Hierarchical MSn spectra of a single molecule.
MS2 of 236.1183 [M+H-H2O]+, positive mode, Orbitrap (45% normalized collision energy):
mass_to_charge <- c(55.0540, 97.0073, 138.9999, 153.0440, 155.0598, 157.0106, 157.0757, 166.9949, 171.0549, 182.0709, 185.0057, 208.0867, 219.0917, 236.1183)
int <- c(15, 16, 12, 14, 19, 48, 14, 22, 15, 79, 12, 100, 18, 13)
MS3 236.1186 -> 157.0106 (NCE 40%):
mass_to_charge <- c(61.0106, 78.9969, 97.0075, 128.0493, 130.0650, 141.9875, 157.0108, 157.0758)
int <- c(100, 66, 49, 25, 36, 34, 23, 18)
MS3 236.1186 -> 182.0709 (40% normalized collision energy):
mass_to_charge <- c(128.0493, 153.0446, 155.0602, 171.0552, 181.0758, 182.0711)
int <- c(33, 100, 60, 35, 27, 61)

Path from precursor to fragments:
C15H14N3+ -(C4H6)-> C11H8N3+
FORMULA: C15H15N3O
SMILES: N#Cc1cc2ccccc2nc1N1CCC(O)CC1
